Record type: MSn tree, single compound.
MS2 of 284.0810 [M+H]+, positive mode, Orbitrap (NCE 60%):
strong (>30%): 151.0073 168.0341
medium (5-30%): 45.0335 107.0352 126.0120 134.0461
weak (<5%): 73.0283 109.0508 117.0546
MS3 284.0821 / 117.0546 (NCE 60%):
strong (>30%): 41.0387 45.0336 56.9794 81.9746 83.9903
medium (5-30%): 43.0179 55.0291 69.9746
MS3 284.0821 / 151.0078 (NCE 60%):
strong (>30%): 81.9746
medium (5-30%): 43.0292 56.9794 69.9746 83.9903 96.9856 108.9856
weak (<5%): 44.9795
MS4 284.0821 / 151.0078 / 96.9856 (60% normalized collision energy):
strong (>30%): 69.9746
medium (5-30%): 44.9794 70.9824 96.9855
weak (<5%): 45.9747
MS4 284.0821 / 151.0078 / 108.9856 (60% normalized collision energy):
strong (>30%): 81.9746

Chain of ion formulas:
C10H14N5O3S+, minus C5H5N5S gives C5H9O3+
C10H14N5O3S+, minus C5H11NO3 gives C5H3N4S+, minus C2H2N2 gives C3HN2S+
C10H14N5O3S+, minus C5H11NO3 gives C5H3N4S+, minus CH2N2 gives C4HN2S+
{"formula": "C10H13N5O3S", "smiles": "Nc1nc(S)c2ncn(C3CC(O)C(CO)O3)c2n1"}
